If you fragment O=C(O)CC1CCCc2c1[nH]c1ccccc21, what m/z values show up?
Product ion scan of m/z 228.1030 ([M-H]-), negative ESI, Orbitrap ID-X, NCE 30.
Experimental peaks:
156.0813 : 0.13, 182.0605 : 0.07, 184.1125 : 1.00, 210.0918 : 0.07, 228.1024 : 0.29
